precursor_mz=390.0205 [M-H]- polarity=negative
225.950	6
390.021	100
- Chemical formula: C15H14BrN5O3
- Exercise: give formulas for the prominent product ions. 225.950 C8H5BrNO2-
- Which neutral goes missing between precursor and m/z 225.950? C7H8N4O
- Structure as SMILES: O=C1COc2cc(Br)cc(C(=O)NCc3nncn3C3CC3)c2N1
- Which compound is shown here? 7-bromo-N-[(4-cyclopropyl-4H-1,2,4-triazol-3-yl)methyl]-3-oxo-3,4-dihydro-2H-1,4-benzoxazine-5-carboxamide
- Instrument: Orbitrap ID-X
- Collision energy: 20% (normalized)
